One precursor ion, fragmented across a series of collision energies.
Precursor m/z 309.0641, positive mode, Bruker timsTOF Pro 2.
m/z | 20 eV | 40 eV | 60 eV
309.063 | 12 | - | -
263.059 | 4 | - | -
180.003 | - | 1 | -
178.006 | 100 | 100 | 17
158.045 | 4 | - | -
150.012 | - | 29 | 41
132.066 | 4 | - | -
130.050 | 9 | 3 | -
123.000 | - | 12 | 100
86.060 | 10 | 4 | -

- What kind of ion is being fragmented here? [M+H]+
- Can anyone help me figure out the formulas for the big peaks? 178.006 C9H5ClNO+; 150.012 C8H5ClN+
- What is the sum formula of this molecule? C14H13ClN2O4
- Structure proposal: O=C(O)C1CN(C(=O)c2cc3cc(Cl)ccc3[nH]2)CCO1
